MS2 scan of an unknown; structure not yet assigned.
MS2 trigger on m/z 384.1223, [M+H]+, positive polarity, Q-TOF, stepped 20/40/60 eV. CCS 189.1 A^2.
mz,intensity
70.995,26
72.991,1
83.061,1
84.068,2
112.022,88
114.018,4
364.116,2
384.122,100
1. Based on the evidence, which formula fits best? C15H16F3N7S
2. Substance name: 1-[(2-methyl-1,3-thiazol-4-yl)methyl]-4-[3-(trifluoromethyl)-[1,2,4]triazolo[4,3-b]pyridazin-6-yl]piperazine
3. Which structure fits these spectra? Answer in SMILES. Cc1nc(CN2CCN(c3ccc4nnc(C(F)(F)F)n4n3)CC2)cs1
